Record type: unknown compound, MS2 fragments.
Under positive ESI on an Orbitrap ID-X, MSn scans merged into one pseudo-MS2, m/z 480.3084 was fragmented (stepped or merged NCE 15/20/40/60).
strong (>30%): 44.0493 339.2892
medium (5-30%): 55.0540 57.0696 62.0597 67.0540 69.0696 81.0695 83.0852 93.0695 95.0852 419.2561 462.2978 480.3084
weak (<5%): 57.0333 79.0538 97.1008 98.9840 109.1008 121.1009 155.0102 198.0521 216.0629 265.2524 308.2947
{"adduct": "[M+H]+", "neutral_mass": "479.3012", "neutral_losses": "C2H8NO4P (phosphoethanolamine) to 339.2892", "formula": "C23H46NO7P", "rdbe": "2", "class": "Lipids and lipid-like molecules > Glycerophospholipids", "smiles": "C(CCC)CCCCC=CCCCCCCCC(=O)OCC(O)COP(=O)(O)OCCN", "name": "LPE 18:1"}
